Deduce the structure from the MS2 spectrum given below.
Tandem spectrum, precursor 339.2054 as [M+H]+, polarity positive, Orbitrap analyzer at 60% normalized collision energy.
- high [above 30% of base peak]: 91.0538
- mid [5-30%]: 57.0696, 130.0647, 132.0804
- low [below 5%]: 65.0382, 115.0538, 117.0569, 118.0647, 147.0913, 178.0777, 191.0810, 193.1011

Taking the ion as [M+H]+, the neutral mass is 339.2054 - 1.0073 = 338.1981 Da.
Formula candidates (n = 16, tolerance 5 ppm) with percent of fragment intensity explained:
C16H27ClN6 -1.3 ppm, 96%
C19H25F3N2 +3.4 ppm, 96%
C21H26N2O2 -3.9 ppm, 98%
C17H22N8 +4.1 ppm, 96%
Both C21H26N2O2 and C17H22N8 account for the product ions equally. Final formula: C21H26N2O2 (-3.9 ppm, RDBE 10).
Formulas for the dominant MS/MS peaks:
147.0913 C9H11N2+, loss of C12H16O2
132.0804 C9H10N+, loss of C12H17NO2
130.0647 C9H8N+, loss of C12H19NO2
91.0538 C7H7+, loss of C14H20N2O2; benzyl/tropylium
57.0696 C4H9+, loss of C17H18N2O2; butyl cation
Portions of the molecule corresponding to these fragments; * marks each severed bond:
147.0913 *NCc1cccc2c1CN(*)C2
91.0538 *Cc1ccccc1
57.0696 *C(C)(C)C
The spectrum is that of N-BOC-(2-Benzylisoindolin-4-yl)methanamine, C21H26N2O2, SMILES CC(C)(C)OC(=O)NCc1cccc2c1CN(Cc1ccccc1)C2.
Similar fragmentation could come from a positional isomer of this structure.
